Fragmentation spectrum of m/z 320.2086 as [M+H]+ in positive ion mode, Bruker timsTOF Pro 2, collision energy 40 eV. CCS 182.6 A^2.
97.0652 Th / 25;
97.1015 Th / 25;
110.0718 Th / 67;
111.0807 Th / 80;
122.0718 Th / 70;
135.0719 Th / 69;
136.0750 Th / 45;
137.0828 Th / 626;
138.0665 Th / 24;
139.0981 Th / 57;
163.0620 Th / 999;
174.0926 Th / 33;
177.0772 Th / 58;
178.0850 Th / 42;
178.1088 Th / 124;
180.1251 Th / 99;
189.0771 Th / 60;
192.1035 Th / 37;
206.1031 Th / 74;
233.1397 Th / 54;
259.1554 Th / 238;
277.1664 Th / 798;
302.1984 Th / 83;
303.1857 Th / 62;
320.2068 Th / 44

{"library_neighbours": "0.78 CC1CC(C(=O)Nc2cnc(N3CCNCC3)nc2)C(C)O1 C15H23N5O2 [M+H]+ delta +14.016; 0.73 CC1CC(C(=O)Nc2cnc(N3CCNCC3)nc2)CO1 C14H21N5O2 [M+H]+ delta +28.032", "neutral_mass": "319.2008", "formula": "C16H25N5O2", "fragments": "302.1984 C16H24N5O+; 277.1664 C14H21N4O2+; 259.1554 C14H19N4O+; 180.1251 C8H14N5+; 178.1088 C8H12N5+; 163.0620 C7H7N4O+; 137.0828 C6H9N4+; 111.0807 C7H11O+", "smiles": "CC1CC(CC(=O)Nc2cnc(N3CCNCC3)nc2)C(C)O1", "name": "2-(2,5-dimethyloxolan-3-yl)-N-[2-(piperazin-1-yl)pyrimidin-5-yl]acetamide"}
